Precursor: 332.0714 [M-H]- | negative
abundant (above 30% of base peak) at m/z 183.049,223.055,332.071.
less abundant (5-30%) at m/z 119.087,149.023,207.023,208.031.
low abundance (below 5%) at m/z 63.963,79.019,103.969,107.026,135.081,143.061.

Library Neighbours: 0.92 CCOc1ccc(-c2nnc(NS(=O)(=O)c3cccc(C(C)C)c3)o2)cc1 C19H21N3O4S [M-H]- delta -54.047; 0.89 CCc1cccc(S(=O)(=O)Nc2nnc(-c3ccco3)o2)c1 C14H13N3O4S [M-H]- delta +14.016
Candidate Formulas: C15H15N3O4S (+1.0 ppm), C10H13ClF5N5 (+2.1 ppm), C10H22Cl2N3O3P (+3.3 ppm), C11H11N9O2S (+9.1 ppm); 75 CHNOPSFCl formulas within 10 ppm
Formula: C15H15N3O4S
Precursor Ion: C15H14N3O4S-
Smiles: CC(C)c1ccc(S(=O)(=O)Nc2nnc(-c3ccco3)o2)cc1
Instrument: Bruker timsTOF Pro 2
Collision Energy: stepped 20/40/60 eV
Ccs: 181.6
